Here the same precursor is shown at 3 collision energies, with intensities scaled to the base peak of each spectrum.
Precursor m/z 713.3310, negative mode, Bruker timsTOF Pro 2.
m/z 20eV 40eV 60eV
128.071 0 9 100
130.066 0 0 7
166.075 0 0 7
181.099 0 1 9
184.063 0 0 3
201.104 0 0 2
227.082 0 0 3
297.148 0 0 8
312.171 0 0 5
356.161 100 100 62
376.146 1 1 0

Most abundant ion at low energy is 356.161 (C19H22N3O4-); at high energy it is 128.071 (C6H10NO2-).
What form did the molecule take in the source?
[2M-H]-
Give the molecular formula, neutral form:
C19H23N3O4
What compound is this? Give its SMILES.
CN(CC(=O)N1CCC(C(=O)O)CC1)C(=O)c1cc2ccccc2n1C
